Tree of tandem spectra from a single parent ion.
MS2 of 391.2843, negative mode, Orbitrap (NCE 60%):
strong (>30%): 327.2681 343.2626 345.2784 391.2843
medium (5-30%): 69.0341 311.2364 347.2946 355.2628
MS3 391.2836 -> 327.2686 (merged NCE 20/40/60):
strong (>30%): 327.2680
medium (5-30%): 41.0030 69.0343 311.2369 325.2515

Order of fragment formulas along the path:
C24H39O4- -(CH4O3)-> C23H35O-
Precursor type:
[M-H]-
Based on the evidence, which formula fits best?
C24H40O4
Ontology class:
Bile acids, alcohols and derivatives
Which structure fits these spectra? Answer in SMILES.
CC(CCC(=O)O)C1CCC2C3CCC4CC(O)CCC4(C)C3CC(O)C12C
Any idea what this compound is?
Deoxycholic acid
